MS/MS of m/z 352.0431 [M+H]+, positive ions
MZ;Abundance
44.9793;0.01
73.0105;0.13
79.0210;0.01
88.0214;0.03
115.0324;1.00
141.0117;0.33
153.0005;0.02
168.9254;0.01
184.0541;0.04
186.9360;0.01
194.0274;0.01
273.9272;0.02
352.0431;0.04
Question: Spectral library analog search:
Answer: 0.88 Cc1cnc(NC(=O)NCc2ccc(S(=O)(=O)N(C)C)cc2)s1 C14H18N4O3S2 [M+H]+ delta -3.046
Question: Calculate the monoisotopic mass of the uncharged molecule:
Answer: 351.0347
Question: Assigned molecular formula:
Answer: C14H13N3O4S2
Question: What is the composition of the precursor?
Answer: C14H14N3O4S2+
Question: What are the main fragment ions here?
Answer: 184.0541 C7H10N3OS+; 141.0117 C5H5N2OS+; 115.0324 C4H7N2S+
Question: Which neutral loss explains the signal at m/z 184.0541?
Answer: C7H4O3S
Question: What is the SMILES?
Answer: c1cccc2c1C(O)=C(C(=O)Nc1ncc(C)s1)N(C)S2(=O)=O
Question: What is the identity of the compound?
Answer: meloxicam
Question: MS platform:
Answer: Orbitrap ID-X
Question: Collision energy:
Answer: merged NCE 20/30/60
